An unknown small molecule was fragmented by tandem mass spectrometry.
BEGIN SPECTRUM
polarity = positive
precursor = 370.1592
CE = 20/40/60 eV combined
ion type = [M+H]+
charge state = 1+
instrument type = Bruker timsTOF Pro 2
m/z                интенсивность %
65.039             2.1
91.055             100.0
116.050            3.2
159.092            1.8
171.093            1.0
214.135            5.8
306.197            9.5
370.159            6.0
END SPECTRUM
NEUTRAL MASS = 369.1511
FRAGMENTS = 214.135 C13H16N3+; 116.050 C8H6N+; 91.055 C7H7+
DIAGNOSTIC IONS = 91.055 = benzyl/tropylium
FORMULA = C20H23N3O2S
RDBE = 11
SMILES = c1cc(CN2CCN(S(=O)(=O)Cc3ccccc3)C(C)C2)ccc1C#N
